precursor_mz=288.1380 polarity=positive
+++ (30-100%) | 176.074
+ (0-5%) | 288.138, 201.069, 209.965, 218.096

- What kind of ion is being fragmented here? [M+H]+
- What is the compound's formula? C12H21N3O3S
- What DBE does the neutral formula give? 4
- Structure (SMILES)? CCCc1nc(CN(CC)C2CCS(=O)(=O)C2)no1
- Which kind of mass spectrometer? Orbitrap ID-X
- CE: NCE 15%
